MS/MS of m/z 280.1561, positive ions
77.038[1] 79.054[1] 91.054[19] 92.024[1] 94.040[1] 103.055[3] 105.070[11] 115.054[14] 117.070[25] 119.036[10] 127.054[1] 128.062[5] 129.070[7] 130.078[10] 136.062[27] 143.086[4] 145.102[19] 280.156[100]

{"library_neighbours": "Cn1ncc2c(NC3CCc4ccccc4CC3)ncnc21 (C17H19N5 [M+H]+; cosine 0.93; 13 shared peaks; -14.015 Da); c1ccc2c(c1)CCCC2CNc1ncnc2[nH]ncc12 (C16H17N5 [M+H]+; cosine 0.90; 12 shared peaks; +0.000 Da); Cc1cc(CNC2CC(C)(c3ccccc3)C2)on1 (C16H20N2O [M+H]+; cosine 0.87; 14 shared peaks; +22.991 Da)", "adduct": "[M+H]+", "neutral_mass": "279.1484", "candidate_formulas": "C16H17N5 (+1.5 ppm), C12H25NO4S (-5.8 ppm), C10H19F2N5O2 (-6.7 ppm), C12H23ClFN3O (-9.1 ppm), C10H22ClN5O2 (+9.4 ppm); 14 CHNOPSFCl formulas within 10 ppm", "formula": "C16H17N5", "fragments": "145.102 C11H13+; 136.062 C5H6N5+; 117.070 C9H9+; 115.054 C9H7+; 91.054 C7H7+", "diagnostic_ions": "136.062 = protonated adenine; 91.054 = benzyl/tropylium", "smiles": "c1ccc2c(c1)CCC(CNc1ncnc3nc[nH]c13)C2", "name": "N-[(1,2,3,4-tetrahydronaphthalen-2-yl)methyl]-7H-purin-6-amine", "instrument": "Bruker timsTOF Pro 2", "collision_energy": "20/40/60 eV combined", "ccs": "161.3"}
